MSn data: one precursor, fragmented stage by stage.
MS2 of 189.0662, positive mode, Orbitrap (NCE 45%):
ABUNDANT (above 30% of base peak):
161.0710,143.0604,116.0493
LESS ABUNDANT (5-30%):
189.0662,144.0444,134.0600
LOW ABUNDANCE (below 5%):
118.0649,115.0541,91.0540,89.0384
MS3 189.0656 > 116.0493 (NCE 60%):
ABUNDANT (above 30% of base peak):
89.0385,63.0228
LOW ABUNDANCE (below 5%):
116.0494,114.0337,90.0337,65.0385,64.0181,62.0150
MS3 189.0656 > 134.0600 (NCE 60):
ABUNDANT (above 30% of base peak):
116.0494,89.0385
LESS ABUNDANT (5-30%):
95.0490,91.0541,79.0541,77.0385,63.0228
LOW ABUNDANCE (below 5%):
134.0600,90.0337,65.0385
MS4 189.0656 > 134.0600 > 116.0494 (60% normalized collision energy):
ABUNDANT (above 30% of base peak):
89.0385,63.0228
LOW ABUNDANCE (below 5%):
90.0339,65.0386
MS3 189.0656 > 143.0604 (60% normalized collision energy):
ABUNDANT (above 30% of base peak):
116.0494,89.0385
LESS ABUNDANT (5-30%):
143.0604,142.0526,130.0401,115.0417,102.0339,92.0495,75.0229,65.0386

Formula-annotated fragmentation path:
C10H9N2O2+ -(C2HNO)-> C8H8NO+ -(H2O)-> C8H6N+
C10H9N2O2+ -(CH2O2)-> C9H7N2+
ADDUCT	[M+H]+
FORMULA	C10H8N2O2
SMILES	O=C(O)c1ccccc1-c1ncc[nH]1
NAME	2-(1H-imidazol-2-yl)benzoic acid
